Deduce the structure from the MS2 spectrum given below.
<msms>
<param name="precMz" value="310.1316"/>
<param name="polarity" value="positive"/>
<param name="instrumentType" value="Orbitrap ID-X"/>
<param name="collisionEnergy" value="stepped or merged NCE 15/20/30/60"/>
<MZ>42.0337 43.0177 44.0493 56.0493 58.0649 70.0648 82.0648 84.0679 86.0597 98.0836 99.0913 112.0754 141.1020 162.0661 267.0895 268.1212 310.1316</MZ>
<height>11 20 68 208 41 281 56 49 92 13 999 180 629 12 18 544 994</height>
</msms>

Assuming [M+H]+, what neutral mass results? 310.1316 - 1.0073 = 309.1243 Da.
formula_candidates=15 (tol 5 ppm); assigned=C15H20ClN3O2; error=-0.3 ppm; rdbe=7
So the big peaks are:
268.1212 C13H19ClN3O+, loss of ketene (C2H2O)
141.1020 C7H13N2O+, loss of C8H8ClNO
99.0913 C5H11N2+, loss of C10H10ClNO2
70.0648 C4H8N+, loss of C11H13ClN2O2
56.0493 C3H6N+, loss of C12H15ClN2O2
Bond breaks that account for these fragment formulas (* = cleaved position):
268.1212 *N1CCN(CC(=O)Nc2cc(Cl)ccc2C)CC1
141.1020 *CN1CCN(C(C)=O)CC1
99.0913 *CN1CCN(*)CC1
Verdict: CC(=O)N1CCN(CC(=O)Nc2cc(Cl)ccc2C)CC1 (formula C15H20ClN3O2).
